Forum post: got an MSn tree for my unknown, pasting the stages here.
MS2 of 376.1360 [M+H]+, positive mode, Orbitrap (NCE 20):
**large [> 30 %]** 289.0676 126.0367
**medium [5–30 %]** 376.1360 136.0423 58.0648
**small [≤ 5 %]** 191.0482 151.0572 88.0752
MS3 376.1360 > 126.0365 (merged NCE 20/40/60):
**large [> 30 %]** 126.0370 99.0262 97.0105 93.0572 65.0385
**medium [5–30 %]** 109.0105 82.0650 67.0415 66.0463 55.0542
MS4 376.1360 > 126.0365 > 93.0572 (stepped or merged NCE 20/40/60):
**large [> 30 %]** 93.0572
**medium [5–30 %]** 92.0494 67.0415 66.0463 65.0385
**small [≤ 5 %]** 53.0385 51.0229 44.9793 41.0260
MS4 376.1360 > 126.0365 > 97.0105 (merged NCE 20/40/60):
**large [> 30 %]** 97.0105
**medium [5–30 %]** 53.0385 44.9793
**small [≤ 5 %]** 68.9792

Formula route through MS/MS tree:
C15H26N3O4S2+ -(C9H18N2O4S)-> C6H8NS+ -(HS)-> C6H7N+
C15H26N3O4S2+ -(C9H18N2O4S)-> C6H8NS+ -(CH3N)-> C5H5S+
So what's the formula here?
C15H25N3O4S2
SMILES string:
CC(C)(NS(C)(=O)=O)C(=O)NCC(c1cccs1)N1CCOCC1
